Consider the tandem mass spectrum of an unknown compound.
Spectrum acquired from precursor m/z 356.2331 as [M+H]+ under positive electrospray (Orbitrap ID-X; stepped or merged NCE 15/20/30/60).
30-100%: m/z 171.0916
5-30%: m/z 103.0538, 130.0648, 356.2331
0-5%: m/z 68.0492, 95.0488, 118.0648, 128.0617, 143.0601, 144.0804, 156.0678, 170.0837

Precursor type [M+H]+; M(neutral) = 356.2331 - 1.0073 = 355.2258 Da.
Entry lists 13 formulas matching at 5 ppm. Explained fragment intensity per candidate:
C21H29N3O2 -0.4 ppm, 100%
C12H31FN7O2P -0.7 ppm, 78%
C14H26FN9O +3.9 ppm, 23%
best_formula=C21H29N3O2 ppm_error=-0.4 rdbe=9
Interpretation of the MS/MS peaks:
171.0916 C11H11N2+, loss of C10H19NO2
156.0678 C10H8N2+, loss of C11H22NO2
103.0538 C8H7+, loss of C13H23N3O2
Likely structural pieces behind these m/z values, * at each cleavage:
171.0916 *Cc1cn(-c2ccccc2)nc1C
156.0678 *c1cn(-c2ccccc2)nc1C
Structure: Cc1nn(-c2ccccc2)cc1CNCC1CCC2(CCOCC2)C1O (C21H29N3O2).
